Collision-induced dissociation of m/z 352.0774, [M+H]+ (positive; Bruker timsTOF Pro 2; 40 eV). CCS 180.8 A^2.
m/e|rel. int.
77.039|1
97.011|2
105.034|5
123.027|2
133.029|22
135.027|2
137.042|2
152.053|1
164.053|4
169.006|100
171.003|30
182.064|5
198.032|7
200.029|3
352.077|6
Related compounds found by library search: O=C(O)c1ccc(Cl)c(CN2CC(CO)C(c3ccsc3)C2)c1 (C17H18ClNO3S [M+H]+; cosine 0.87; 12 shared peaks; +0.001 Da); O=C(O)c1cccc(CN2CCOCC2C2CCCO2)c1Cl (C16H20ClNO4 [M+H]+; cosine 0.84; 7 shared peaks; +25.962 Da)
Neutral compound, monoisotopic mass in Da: 351.0696
Which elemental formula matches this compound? C17H18ClNO3S
Formula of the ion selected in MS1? C17H19ClNO3S+
Major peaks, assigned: 198.032 C9H9ClNO2+; 182.064 C9H12NOS+; 169.006 C8H6ClO2+; 164.053 C9H10NS+; 133.029 C8H5O2+; 105.034 C7H5O+
Which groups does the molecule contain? carboxylic acid; alcohol; tertiary amine; benzene ring; pyrrolidine; thiophene; aryl chloride
Enter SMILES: O=C(O)c1cccc(CN2CC(CO)C(c3ccsc3)C2)c1Cl
